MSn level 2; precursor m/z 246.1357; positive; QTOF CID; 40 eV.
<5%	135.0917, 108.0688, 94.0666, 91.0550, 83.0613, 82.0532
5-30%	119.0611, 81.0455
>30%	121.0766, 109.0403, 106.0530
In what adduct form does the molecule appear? [M+H]+
What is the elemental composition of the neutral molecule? C12H15N5O
Any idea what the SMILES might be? Cn1nccc1C(=O)N1CCCC1c1ncc[nH]1
